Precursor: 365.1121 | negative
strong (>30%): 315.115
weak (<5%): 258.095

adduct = [M-H]-
neutral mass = 366.1191
formula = C18H17F3N2O3
fragments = 315.115 C17H16FN2O3-
smiles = O=C(CNC(=O)c1ccccc1OC(F)F)NCCc1ccc(F)cc1
instrument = Bruker timsTOF Pro 2
collision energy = 20 eV
ccs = 179.9
